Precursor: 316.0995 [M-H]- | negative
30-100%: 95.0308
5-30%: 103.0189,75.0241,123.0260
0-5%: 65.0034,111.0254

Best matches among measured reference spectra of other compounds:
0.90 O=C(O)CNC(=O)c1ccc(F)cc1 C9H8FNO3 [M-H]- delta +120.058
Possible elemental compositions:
C17H16FNO4 (+1.4 ppm), C10H24NO6PS (+1.8 ppm), C7H18Cl2FN9 (+6.8 ppm); 53 CHNOPSFCl formulas within 10 ppm
State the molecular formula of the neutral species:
C17H16FNO4
Peak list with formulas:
123.0260 C7H4FO-, 103.0189 C7H3O-, 95.0308 C6H4F-, 75.0241 C6H3-
Which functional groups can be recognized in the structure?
ester, amide, methoxy, benzene ring, aryl fluoride
Structure, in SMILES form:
COC(=O)c1cc(C)cc(NC(=O)c2cc(F)ccc2OC)c1
MS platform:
Bruker timsTOF Pro 2
CE:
60 eV
Collision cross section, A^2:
179.1
